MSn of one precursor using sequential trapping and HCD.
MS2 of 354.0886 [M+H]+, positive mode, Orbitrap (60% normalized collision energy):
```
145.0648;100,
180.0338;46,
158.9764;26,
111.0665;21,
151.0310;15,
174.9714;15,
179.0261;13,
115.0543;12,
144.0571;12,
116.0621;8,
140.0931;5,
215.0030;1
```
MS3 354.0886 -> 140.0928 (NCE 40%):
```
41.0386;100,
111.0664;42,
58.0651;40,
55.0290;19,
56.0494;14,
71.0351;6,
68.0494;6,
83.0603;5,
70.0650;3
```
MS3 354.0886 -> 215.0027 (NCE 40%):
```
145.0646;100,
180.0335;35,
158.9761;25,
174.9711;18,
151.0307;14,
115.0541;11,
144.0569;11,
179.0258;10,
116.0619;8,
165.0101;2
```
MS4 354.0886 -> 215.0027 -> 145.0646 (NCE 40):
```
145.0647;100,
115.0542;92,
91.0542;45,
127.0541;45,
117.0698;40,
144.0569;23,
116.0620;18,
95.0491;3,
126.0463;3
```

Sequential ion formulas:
C15H18Cl2N5O+ -(C10H8Cl2O)-> C5H10N5+
C15H18Cl2N5O+ -(C5H9N5)-> C10H9Cl2O+ -(Cl2)-> C10H9O+
Formula: C15H17Cl2N5O
Smiles: Clc1ccc2c(c1Cl)OCCCC2NCc1nnnn1C1CC1
